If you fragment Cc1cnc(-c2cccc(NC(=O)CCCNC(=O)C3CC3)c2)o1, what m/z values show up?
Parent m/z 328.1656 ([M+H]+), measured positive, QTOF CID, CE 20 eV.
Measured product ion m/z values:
strong (>30%): 175.087 [C10H11N2O+] 154.087 [C8H12NO2+] 328.166 [C18H22N3O3+] 242.129 [C14H16N3O+]
medium (5-30%): 69.035 [C4H5O+] 87.045
weak (<5%): 260.139 [C14H18N3O2+] 86.061 [C4H8NO+]
CCS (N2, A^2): 175.3
